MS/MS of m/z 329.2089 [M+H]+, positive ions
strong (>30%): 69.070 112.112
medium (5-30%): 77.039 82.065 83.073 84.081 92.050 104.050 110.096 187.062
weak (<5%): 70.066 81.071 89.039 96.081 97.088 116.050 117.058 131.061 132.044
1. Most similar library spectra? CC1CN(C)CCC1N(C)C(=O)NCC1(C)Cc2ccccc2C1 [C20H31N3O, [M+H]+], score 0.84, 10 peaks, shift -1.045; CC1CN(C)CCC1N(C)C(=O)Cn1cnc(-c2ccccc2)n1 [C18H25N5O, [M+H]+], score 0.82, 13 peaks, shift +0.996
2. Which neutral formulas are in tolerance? C17H24N6O (+1.4 ppm), C16H28N2O5 (+5.5 ppm), C19H33ClS (+7.5 ppm); 25 CHNOPSFCl formulas within 10 ppm
3. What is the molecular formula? C17H24N6O
4. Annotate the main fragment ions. 112.112 C7H14N+, 84.081 C5H10N+, 83.073 C5H9N+, 82.065 C5H8N+, 69.070 C5H9+
5. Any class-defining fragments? 84.081 = tetrahydropyridinium (piperidine type), 77.039 = phenyl
6. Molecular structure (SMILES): CC1CN(C)CCC1N(C)C(=O)Nc1cnn(-c2ccccc2)n1
7. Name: 1-(1,3-dimethylpiperidin-4-yl)-1-methyl-3-(2-phenyl-2H-1,2,3-triazol-4-yl)urea
8. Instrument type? Bruker timsTOF Pro 2
9. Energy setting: 60 eV
10. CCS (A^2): 187.5
